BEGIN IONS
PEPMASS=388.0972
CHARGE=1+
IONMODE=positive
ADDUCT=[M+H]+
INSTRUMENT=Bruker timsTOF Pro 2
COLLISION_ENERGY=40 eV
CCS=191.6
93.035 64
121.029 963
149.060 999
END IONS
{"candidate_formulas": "C11H22F4NO5PS (+1.8 ppm), C18H17N3O5S (+2.7 ppm), C17H20F2NO3PS (+7.7 ppm); 153 CHNOPSFCl formulas within 10 ppm", "formula": "C18H17N3O5S", "fragments": "149.060 C9H9O2+, 121.029 C7H5O2+, 93.035 C6H5O+", "groups": "ester, benzene ring, pyrazole", "smiles": "CCOc1ccccc1C(=O)Oc1cc(N)n(S(=O)(=O)c2ccccc2)n1"}
